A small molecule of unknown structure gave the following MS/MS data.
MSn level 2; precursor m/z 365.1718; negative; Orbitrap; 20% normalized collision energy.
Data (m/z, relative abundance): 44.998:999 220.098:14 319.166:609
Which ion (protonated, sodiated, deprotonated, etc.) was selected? [M+HCOO]-. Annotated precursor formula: C18H25N2O6-. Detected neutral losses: CH2O2 (formic acid from the adduct) to 319.166. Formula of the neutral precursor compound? C17H24N2O4. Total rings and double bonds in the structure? 7. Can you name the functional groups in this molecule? amide; methoxy; benzene ring. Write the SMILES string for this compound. C=CCc1cc(C(=O)NCCCC(=O)NC)cc(OC)c1OC.
